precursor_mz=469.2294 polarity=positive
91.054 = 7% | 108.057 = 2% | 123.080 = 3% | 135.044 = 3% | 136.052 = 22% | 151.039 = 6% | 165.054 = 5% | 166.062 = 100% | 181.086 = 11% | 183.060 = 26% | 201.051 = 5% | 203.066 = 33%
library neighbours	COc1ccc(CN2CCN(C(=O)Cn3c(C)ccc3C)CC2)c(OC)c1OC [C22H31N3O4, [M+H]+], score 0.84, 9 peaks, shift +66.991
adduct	[M+H]+
formula	C27H30F2N2O3
fragments	203.066 C13H9F2+, 183.060 C13H8F+, 166.062 C9H10O3+
class	Diphenylmethanes
smiles	COc1ccc(CN2CCN(C(c3ccc(F)cc3)c3ccc(F)cc3)CC2)c(OC)c1OC
name	lomerizine
instrument	Orbitrap ID-X
collision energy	NCE 60%
